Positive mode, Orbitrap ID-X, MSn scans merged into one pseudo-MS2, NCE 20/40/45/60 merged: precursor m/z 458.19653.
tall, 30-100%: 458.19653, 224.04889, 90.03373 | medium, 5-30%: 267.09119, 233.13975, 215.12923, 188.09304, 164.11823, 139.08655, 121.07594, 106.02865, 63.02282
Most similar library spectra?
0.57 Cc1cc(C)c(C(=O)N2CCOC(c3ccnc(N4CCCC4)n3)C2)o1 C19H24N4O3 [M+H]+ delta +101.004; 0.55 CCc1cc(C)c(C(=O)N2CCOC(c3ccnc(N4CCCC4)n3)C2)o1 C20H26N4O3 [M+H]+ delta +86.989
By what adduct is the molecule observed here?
[M+H]+
Which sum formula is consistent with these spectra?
C21H27N7O3S
What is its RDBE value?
12
Please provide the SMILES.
CC(C)n1nnc2cc(S(=O)(=O)N(C)CC(=O)N3CCN(c4ccccn4)CC3)ccc21
